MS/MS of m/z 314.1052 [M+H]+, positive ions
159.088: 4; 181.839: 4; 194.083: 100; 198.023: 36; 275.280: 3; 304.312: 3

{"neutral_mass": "313.0984", "candidate_formulas": "C7H14ClF2N9O (+0.4 ppm), C14H19NO5S (-1.5 ppm), C12H16ClF4N3 (+3.3 ppm), C11H20FNO6S (-5.2 ppm), C13H11F4N5 (+9.2 ppm); 46 CHNOPSFCl formulas within 10 ppm", "formula": "C14H19NO5S", "precursor_ion": "C14H20NO5S+", "fragments": "198.023 C8H8NO3S+", "name": "2-methyl-4-[2-(2-methylpropane-2-sulfonyl)acetamido]benzoic acid", "smiles": "Cc1cc(NC(=O)CS(=O)(=O)C(C)(C)C)ccc1C(=O)O", "instrument": "Bruker timsTOF Pro 2", "collision_energy": "20 eV", "ccs": "245.1"}
